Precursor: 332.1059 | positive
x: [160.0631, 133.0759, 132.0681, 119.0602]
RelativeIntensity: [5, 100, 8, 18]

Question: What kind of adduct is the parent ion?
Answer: [M+H]+
Question: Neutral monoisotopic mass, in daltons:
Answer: 331.0991
Question: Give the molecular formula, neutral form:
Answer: C16H17N3O3S
Question: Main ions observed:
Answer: 160.0631 C9H8N2O+; 133.0759 C8H9N2+; 132.0681 C8H8N2+; 119.0602 C7H7N2+
Question: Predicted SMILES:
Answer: O=C(N)C1CNc2ccccc2N1S(=O)(=O)c1ccc(C)cc1
Question: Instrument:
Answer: Orbitrap ID-X
Question: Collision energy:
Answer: NCE 60%
